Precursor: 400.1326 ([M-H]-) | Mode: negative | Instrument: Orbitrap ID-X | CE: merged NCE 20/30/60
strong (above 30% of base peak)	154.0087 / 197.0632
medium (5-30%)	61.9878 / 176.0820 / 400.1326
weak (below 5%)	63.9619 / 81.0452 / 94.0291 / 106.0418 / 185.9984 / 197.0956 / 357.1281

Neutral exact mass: 401.1409
Determine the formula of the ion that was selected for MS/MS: C20H22N3O4S-
Annotate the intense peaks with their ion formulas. 197.0632 C10H13O2S-
Which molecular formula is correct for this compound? C20H23N3O4S
Translate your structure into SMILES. CC(C)S(=O)(=O)c1ccc(CC(=O)NCc2ccc(-c3ccnn3C)o2)cc1
